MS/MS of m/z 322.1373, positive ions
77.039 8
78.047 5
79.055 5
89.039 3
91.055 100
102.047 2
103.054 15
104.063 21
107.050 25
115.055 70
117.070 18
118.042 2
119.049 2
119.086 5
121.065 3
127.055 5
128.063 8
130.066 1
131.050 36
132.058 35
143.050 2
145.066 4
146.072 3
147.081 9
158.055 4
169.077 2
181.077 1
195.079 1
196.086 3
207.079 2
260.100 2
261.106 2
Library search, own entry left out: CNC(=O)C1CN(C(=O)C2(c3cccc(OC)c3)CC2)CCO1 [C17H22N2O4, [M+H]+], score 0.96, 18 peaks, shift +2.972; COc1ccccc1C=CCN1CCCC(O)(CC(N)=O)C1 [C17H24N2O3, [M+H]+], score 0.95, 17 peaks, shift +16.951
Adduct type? [M+H]+
What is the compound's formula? C16H17F2N3O2
Which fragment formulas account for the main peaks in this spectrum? 117.070 C9H9+, 103.054 C8H7+, 91.055 C7H7+, 79.055 C6H7+, 77.039 C6H5+
Unsaturation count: 9
Enter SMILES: COc1cccc(C2(C(=O)Nc3ccn(CC(F)F)n3)CC2)c1
Which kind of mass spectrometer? Bruker timsTOF Pro 2
Collision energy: 60 eV
Collision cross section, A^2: 176.1
